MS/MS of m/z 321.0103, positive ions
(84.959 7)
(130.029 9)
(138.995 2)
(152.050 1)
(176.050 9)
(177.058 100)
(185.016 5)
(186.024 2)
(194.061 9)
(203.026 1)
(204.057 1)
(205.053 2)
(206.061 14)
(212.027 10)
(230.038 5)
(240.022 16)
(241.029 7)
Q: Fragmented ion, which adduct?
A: [M+H-H2O]+
Q: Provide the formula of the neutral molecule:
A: C14H11ClN2O4S
Q: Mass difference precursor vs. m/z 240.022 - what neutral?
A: H3NO2S
Q: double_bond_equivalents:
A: 10
Q: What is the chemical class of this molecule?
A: Isoindolines
Q: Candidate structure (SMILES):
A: NS(=O)(=O)c1cc(C2(O)NC(=O)c3ccccc32)ccc1Cl
Q: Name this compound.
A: chlorthalidone
Q: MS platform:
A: Orbitrap ID-X
Q: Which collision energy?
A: NCE 60%
